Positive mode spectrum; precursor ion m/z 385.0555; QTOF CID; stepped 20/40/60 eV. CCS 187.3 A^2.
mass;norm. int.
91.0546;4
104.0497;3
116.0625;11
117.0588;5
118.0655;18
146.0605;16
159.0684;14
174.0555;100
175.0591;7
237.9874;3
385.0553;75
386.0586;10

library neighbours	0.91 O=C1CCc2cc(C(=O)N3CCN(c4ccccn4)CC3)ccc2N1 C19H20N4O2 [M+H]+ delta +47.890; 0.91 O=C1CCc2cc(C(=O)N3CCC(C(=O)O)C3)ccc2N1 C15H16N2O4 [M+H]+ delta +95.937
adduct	[M+H]+
formula	C19H17BrN2O2
smiles	O=C1CCc2cc(C(=O)N3CCc4c(Br)cccc4C3)ccc2N1
